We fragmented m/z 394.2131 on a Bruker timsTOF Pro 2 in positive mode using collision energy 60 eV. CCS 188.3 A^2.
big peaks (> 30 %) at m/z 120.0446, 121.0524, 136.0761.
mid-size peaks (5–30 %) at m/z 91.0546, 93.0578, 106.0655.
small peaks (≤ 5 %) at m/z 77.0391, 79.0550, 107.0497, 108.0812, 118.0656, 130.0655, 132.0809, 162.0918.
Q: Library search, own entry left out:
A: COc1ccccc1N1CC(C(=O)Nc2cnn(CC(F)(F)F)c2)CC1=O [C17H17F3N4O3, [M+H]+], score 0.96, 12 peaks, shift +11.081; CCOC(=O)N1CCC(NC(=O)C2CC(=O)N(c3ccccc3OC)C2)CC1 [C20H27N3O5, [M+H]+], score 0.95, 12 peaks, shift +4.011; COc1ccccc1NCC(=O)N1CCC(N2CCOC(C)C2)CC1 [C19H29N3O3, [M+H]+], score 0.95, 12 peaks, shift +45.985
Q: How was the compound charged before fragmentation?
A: [M+H]+
Q: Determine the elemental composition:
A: C23H27N3O3
Q: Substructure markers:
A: 77.0391 = phenyl
Q: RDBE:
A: 12
Q: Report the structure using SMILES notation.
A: COc1ccccc1N1CC(C(=O)N2CCCN(c3ccccc3)CC2)CC1=O
Q: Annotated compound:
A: 1-(2-methoxyphenyl)-4-(4-phenyl-1,4-diazepane-1-carbonyl)pyrrolidin-2-one
